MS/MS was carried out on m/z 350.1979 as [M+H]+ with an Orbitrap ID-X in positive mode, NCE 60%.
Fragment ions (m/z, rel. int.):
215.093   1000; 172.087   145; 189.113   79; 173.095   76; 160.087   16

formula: C20H23N5O
smiles: Cn1nc(-c2cccnc2)cc1CNC(=O)NCCCc1ccccc1
